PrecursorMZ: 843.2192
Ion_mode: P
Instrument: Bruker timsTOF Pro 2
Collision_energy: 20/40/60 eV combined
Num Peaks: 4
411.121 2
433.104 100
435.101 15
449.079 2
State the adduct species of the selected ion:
[2M+Na]+
Predicted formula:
C21H19ClN4O3
